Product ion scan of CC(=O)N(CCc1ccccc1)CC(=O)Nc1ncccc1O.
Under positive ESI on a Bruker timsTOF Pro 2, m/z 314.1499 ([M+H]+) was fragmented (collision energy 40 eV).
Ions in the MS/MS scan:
105.0704|100 <C8H9+>, 134.0970|96 <C9H12N+>, 176.1078|37 <C11H14NO+>, 111.0558|16 <C5H7N2O+>, 117.0704|6 <C9H9+>, 153.0669|3 <C7H9N2O2+>, 135.0558|3 <C7H7N2O+>, 103.0548|3 <C8H7+>
